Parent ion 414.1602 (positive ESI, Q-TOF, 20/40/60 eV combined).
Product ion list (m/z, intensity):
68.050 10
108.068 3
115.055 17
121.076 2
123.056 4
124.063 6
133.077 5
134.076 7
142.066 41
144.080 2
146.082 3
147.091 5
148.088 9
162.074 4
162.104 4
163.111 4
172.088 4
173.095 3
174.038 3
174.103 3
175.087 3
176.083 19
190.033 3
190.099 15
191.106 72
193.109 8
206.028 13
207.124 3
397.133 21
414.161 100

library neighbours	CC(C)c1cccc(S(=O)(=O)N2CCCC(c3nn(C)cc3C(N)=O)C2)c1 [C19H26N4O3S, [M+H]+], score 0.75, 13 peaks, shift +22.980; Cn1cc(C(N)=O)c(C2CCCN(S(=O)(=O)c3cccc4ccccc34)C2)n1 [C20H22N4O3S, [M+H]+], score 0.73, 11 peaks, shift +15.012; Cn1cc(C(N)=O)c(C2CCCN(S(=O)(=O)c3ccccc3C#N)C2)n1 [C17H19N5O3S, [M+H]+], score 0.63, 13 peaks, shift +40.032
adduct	[M+H]+
formula	C20H23N5O3S
smiles	Cc1cnc2c(S(=O)(=O)N3CCCC(c4nn(C)cc4C(N)=O)C3)cccc2c1
